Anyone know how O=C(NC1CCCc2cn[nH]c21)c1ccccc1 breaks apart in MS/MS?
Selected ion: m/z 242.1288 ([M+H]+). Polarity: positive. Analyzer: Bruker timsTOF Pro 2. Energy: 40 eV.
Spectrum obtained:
m/z (Th), INTENSITY, annotation
77.039, 50, C6H5+
80.050, 28, C5H6N+
81.045, 37, C4H5N2+
81.057, 32, C5H7N+
94.066, 196, C6H8N+
104.050, 32, C7H6N+
105.034, 39, C7H5O+
106.053, 23, C6H6N2+
121.077, 1000, C7H9N2+
